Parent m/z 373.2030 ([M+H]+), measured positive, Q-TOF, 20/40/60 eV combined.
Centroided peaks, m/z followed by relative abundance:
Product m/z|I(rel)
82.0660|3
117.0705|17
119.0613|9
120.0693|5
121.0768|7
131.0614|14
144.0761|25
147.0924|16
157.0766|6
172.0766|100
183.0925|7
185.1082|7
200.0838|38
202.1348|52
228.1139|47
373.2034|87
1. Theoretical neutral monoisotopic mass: 372.1950
2. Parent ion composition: C23H25N4O+
3. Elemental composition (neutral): C23H24N4O
4. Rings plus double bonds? 14
5. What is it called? 4,5-dimethyl-2-(4-{1H-pyrrolo[2,3-b]pyridin-3-yl}piperidine-1-carbonyl)-1H-indole
6. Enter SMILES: Cc1ccc2[nH]c(C(=O)N3CCC(c4c[nH]c5ncccc45)CC3)cc2c1C
